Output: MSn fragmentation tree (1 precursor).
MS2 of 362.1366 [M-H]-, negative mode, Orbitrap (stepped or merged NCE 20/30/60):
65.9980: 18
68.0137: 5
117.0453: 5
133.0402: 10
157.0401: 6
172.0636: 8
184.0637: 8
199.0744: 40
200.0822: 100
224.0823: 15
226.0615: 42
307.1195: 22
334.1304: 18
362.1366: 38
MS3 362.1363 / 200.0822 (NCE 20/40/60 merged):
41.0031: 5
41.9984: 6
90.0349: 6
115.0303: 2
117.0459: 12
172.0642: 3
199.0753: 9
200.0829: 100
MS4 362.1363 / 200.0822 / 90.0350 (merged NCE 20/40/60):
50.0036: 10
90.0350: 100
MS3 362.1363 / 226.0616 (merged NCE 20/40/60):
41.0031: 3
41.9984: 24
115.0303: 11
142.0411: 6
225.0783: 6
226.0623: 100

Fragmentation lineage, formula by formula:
C18H16N7O2-, minus C7H6N4O gives C11H10N3O-, minus C5H6N2O gives C6H4N-
C18H16N7O2-, minus C6H8N4 gives C12H8N3O2-
What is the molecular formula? C18H17N7O2. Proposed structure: Cc1cc(=O)[nH]c(-c2cccc(NC(=O)c3cn(CCCC#N)nn3)c2)n1.
